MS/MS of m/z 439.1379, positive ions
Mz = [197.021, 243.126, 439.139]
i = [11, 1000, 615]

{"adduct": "[M+H]+", "formula": "C21H22N6OS2", "precursor_ion": "C21H23N6OS2+", "smiles": "Cc1cc(C)nc(-n2nc(C)c(CC(=O)Nc3nc(-c4ccc(C)s4)cs3)c2C)n1", "instrument": "Bruker timsTOF Pro 2", "collision_energy": "20 eV", "ccs": "213.7"}
